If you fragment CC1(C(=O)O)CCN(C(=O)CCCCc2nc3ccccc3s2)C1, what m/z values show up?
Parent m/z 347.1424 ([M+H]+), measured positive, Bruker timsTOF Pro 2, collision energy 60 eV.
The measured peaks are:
84.081 / 0.17 C5H10N+,
104.050 / 0.06 C7H6N+,
109.011 / 0.06,
112.076 / 0.04 C6H10NO+,
148.022 / 1.00 C8H6NS+,
149.030 / 0.85 C8H7NS+,
162.038 / 0.22 C9H8NS+,
174.038 / 0.16 C10H8NS+,
175.045 / 0.21 C10H9NS+,
176.053 / 0.13 C10H10NS+,
190.069 / 0.52 C11H12NS+,
218.064 / 0.05 C12H12NOS+
Collision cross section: 181.7
